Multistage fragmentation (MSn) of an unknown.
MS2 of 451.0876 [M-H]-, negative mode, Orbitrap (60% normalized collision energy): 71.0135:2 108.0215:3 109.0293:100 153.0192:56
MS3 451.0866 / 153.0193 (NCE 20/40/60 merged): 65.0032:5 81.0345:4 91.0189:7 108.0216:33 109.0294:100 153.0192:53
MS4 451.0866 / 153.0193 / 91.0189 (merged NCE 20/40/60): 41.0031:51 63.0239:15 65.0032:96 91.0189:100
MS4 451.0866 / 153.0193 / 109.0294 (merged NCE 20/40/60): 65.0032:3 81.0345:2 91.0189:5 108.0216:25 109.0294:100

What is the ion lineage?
C20H19O12-, minus C13H14O8 gives C7H5O4-, minus CH2O3 gives C6H3O-
C20H19O12-, minus C13H14O8 gives C7H5O4-, minus CO2 gives C6H5O2-
Identify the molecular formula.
C20H20O12
Known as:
[(2R,3S,4S,5R,6S)-6-(3,4-dihydroxybenzoyl)oxy-3,4,5-trihydroxyoxan-2-yl]methyl 3,4-dihydroxybenzoate
Molecular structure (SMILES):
O=C(OCC1OC(OC(=O)c2ccc(O)c(O)c2)C(O)C(O)C1O)c1ccc(O)c(O)c1
